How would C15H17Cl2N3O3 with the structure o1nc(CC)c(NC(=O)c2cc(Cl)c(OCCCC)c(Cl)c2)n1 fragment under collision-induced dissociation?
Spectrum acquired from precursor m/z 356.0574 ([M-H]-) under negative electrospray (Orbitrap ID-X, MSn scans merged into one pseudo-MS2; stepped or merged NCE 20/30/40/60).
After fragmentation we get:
High (over 30%) at m/z 159.9480,175.9429,187.9427,243.9430.
Mid (5 to 30%) at m/z 41.9979 [CNO-],131.9534 [C5H2Cl2-],139.9663,301.0130.
